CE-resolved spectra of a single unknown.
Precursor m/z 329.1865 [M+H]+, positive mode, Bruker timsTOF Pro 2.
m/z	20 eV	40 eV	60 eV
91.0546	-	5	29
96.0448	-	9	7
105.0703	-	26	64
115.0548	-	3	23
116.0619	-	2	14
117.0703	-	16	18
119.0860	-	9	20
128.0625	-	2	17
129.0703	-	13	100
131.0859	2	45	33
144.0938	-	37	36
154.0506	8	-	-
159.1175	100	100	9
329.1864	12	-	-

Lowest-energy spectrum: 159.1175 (C12H15+) on top. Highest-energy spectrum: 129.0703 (C10H9+) on top.
Top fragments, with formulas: 159.1175 C12H15+, 144.0938 C11H12+, 131.0859 C10H11+, 129.0703 C10H9+, 128.0625 C10H8+, 119.0860 C9H11+, 117.0703 C9H9+, 116.0619 C9H8+
Predicted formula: C19H24N2O3
Please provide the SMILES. Cc1ccc2c(c1)CN(C(=O)COCc1cc(C)on1)C(C)(C)C2
